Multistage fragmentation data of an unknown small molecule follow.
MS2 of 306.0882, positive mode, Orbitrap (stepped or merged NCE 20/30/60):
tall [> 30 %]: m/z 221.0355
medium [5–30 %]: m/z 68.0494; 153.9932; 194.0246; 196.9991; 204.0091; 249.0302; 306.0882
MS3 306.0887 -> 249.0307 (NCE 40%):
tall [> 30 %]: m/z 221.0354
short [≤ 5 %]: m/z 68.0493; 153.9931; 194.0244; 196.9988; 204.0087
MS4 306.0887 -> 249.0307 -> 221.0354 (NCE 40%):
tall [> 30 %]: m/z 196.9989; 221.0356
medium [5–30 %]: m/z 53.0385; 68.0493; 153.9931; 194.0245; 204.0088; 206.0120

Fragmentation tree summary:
C12H15F3N3OS+ -(C3H7N)-> C9H8F3N2OS+ -(CO)-> C8H8F3N2S+
Q: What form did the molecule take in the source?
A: [M+H]+
Q: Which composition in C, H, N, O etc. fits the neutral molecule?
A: C12H14F3N3OS
Q: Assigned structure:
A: O=C(NC1CC1)C1CCCN1c1ncc(C(F)(F)F)s1
